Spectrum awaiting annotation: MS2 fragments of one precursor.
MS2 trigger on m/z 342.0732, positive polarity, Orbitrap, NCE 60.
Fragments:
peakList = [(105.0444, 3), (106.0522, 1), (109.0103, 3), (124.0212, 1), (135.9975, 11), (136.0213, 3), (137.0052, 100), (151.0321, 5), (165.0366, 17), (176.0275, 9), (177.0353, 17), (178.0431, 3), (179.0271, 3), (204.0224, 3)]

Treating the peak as [M+H]+ leaves a neutral of 342.0732 - 1.0073 = 341.0659 Da.
5 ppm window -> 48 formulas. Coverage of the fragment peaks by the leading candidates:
C11H14F3N3O4S +0.6 ppm, 100%
C17H15N3OS2 +0.8 ppm, 100%
C14H16FN3O2S2 -2.6 ppm, 100%
Tied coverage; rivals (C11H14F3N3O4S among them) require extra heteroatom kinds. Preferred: C17H15N3OS2, +0.8 ppm, RDBE 12.
Main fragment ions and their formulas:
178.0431 C8H8N3S+, loss of C9H8OS
177.0353 C8H7N3S+, loss of C9H9OS
176.0275 C8H6N3S+, loss of C9H10OS
165.0366 C9H9OS+, loss of C8H7N3S
137.0052 C7H5OS+, loss of C10H11N3S
135.9975 C7H4OS+, loss of C10H12N3S
109.0103 C6H5S+, loss of C11H11N3OS
Structural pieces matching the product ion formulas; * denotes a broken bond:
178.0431 *Nc1nc(-c2cccnc2)cs1
177.0353 *Nc1nc(-c2cccnc2)cs1
176.0275 *Nc1nc(-c2cccnc2)cs1
165.0366 *C(=O)c1ccc(SCC)cc1
Our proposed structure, CCSc1ccc(C(=O)Nc2nc(-c3cccnc3)cs2)cc1, matches the formula C17H15N3OS2.
